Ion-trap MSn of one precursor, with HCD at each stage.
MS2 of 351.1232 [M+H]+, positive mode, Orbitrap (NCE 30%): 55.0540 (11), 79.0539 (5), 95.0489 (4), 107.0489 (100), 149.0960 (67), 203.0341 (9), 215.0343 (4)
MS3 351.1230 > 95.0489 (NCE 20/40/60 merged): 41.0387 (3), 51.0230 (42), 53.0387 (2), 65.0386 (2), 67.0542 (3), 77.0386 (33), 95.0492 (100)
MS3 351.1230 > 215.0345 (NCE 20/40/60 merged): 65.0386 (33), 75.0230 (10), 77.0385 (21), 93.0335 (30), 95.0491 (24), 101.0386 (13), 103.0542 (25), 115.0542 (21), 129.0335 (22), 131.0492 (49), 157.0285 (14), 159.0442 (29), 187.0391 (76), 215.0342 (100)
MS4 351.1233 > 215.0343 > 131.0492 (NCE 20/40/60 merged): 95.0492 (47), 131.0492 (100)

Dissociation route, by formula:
C21H19O5+ -(C15H12O4)-> C6H7O+
C21H19O5+ -(C9H12O)-> C12H7O4+
Q: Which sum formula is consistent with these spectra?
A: C21H18O5
Q: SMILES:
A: C(CCCOc1c2ccoc2cc2oc(=O)ccc12)Oc1ccccc1
Q: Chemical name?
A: 5-(4-Phenoxybutoxy)psoralen
